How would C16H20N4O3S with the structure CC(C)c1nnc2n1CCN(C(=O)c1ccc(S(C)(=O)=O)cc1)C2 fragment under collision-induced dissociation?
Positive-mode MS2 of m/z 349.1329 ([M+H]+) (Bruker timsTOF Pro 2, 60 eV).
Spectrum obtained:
mass/charge,abundance [%]
65.039,3
76.031,9
77.039,3
78.047,3
92.026,10
93.034,34
104.026,30
107.049,3
120.021,5
121.029,100
165.114,2
183.012,16
184.087,2
270.147,5
